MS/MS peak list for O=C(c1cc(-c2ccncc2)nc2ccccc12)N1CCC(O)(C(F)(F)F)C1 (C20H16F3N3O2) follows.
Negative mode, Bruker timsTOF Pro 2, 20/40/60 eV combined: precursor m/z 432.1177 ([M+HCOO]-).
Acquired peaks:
# peak_mz	rel. int. %	label
432.117	3
386.112	7	C20H15F3N3O2-
316.109	100	C19H14N3O2-
288.077	2	C17H10N3O2-
260.082	3	C16H10N3O-
205.077	48	C14H9N2-
204.069	5
110.024	6	C5H4NO2-
Ion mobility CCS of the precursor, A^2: 193.4
